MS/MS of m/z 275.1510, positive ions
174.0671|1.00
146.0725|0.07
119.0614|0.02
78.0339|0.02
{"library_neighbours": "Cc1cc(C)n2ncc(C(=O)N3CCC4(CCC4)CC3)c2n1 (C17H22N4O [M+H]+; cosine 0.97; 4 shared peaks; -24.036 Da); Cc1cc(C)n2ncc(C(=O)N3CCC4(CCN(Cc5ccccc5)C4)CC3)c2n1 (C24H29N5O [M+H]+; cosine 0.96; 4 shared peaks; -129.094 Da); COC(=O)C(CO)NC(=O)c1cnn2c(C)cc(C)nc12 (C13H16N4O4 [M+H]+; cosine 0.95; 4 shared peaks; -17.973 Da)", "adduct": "[M+H]+", "formula": "C14H18N4O2", "fragments": "174.0671 C9H8N3O+, 146.0725 C8H8N3+", "smiles": "Cc1cc(C)n2ncc(C(=O)N3CCOCC3C)c2n1", "instrument": "Bruker timsTOF Pro 2", "collision_energy": "40 eV", "ccs": "160.7"}
